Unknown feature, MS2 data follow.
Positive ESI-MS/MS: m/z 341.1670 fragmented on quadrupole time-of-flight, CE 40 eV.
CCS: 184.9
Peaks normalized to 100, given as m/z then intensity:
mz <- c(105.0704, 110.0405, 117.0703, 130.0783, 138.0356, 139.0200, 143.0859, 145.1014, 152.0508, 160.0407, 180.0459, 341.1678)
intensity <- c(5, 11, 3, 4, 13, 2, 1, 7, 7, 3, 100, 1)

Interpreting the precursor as [M+H]+ gives M = 341.1670 - 1.0073, i.e. 340.1597 Da.
45 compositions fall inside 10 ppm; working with C20H21FN2O2 (+3.0 ppm; RDBE 11).
Peak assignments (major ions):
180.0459 C9H7FNO2+, loss of C11H15N
152.0508 C8H7FNO+, loss of C12H15NO
145.1014 C11H13+, loss of C9H9FN2O2
138.0356 C7H5FNO+, loss of C13H17NO
110.0405 C6H5FN+, loss of C14H17NO2
Spectrum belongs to N-{2-fluoro-5-[3-(2-methylphenyl)pyrrolidine-1-carbonyl]phenyl}acetamide (C20H21FN2O2); structure given as CC(=O)Nc1cc(C(=O)N2CCC(c3ccccc3C)C2)ccc1F.
